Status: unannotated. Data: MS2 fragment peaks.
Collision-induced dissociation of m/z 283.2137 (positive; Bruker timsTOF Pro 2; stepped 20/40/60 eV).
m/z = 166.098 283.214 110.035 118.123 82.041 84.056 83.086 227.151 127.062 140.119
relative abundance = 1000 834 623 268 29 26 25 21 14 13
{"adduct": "[M+H]+", "neutral_mass": "282.2056", "formula": "C14H26N4O2", "smiles": "CC(C)Cn1cc(NC(=O)NC(CO)C(C)(C)C)cn1"}
